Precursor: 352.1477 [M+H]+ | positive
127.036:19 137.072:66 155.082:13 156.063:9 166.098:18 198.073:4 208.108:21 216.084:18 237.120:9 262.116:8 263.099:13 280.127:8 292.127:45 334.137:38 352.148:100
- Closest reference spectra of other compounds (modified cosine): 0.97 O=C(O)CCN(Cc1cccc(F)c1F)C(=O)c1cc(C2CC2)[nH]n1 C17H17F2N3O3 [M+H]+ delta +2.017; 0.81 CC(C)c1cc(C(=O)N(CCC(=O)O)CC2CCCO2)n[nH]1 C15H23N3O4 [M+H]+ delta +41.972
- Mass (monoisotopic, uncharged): 351.1394
- Formula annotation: C17H19F2N3O3
- Which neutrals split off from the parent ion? H2O (water) to 334.137; C2H4O2 (acetic acid) to 292.127
- Annotated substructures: carboxylic acid; amide; benzene ring; pyrazole; aryl fluoride
- What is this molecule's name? 3-{N-[(2,3-difluorophenyl)methyl]-1-[5-(propan-2-yl)-1H-pyrazol-3-yl]formamido}propanoic acid
- Connectivity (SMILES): CC(C)c1cc(C(=O)N(CCC(=O)O)Cc2cccc(F)c2F)n[nH]1
- MS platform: Bruker timsTOF Pro 2
- CE: 20 eV
- Collision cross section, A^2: 180.3
